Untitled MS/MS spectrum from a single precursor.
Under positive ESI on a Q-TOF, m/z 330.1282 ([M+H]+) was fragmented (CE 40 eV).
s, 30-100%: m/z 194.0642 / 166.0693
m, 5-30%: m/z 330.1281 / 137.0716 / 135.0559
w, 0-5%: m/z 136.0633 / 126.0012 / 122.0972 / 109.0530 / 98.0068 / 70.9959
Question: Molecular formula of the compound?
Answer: C17H19N3O2S
Question: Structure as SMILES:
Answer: C1CCCC1c1nc(C)c(C(=O)N2CCOc3ccncc32)s1
